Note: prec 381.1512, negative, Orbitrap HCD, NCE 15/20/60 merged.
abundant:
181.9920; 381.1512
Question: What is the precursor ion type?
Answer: [M+Cl]-
Question: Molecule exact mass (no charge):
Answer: 346.1827
Question: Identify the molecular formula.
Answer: C18H26N4OS
Question: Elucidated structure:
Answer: CC(C)(C)NC(=O)NCC1CCN(c2nc3ccccc3s2)CC1
